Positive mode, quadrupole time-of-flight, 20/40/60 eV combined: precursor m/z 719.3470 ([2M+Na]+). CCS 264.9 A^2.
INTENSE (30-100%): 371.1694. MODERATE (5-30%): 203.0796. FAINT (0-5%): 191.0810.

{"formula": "C17H24N4O4", "smiles": "CNC(=O)C1CC(=O)N(C2CN(C(=O)c3nc(C(C)C)oc3C)C2)C1"}
